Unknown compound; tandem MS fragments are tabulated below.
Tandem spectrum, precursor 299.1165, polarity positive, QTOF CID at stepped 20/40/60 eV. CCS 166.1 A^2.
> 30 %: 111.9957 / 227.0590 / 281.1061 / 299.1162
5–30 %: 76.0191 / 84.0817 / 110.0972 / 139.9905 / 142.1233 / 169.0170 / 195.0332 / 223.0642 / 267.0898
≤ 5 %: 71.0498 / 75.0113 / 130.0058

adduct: [M+H]+
formula: C14H19ClN2O3
smiles: COCC1CN(C(=O)c2ccc(Cl)cn2)CC(C)(C)O1
